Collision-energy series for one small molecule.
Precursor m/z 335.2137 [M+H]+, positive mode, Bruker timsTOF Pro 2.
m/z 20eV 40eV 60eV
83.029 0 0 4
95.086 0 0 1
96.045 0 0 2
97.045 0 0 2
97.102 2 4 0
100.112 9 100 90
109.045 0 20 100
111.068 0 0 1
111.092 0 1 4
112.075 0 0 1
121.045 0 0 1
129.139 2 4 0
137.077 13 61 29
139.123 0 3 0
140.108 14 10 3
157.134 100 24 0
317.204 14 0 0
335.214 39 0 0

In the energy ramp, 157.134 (C8H17N2O+) starts as the base peak and 109.045 (C7H6F+) ends as it.
1. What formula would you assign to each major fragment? 317.204 C19H26FN2O+; 157.134 C8H17N2O+; 140.108 C8H14NO+; 137.077 C9H10F+; 109.045 C7H6F+; 100.112 C6H14N+
2. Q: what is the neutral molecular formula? C19H27FN2O2
3. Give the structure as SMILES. CCC1(CC)CNC(=O)C1NC(=O)CC(C)(C)c1ccc(F)cc1
4. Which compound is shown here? N-(4,4-diethyl-2-oxopyrrolidin-3-yl)-3-(4-fluorophenyl)-3-methylbutanamide
